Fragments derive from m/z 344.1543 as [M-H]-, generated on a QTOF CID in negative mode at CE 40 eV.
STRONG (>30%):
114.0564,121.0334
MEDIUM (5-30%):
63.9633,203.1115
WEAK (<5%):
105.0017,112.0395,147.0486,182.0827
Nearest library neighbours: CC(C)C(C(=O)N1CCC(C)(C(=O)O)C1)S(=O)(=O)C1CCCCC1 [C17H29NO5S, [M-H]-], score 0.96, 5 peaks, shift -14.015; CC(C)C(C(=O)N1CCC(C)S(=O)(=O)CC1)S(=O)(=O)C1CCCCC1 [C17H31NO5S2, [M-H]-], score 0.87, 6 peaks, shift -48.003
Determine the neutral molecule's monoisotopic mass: 345.1610
Give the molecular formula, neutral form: C16H27NO5S
RDBE: 4
Inferred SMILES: C1CN(C(=O)C(C(C)C)S(=O)(=O)C2CCCCC2)CC1C(=O)O
